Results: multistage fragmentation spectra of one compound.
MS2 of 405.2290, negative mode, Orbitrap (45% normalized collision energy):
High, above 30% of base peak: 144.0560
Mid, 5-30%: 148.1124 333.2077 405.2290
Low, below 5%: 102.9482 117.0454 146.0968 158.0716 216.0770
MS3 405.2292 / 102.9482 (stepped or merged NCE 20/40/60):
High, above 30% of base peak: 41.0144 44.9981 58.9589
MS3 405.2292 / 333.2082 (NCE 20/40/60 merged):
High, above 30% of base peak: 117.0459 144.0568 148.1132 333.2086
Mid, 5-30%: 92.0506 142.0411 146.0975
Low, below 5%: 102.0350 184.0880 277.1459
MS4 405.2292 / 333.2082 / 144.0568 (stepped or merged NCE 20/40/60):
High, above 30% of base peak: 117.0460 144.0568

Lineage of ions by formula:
C24H29N4O2-, minus C3H4O2 gives C21H25N4-, minus C13H19N gives C8H6N3-
1. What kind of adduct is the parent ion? [M-H]-
2. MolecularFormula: C24H30N4O2
3. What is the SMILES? CCCCN(CCCNc1nc(C(=O)OCC)nc2ccccc12)c1ccccc1
4. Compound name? ethyl 4-({3-[butyl(phenyl)amino]propyl}amino)quinazoline-2-carboxylate
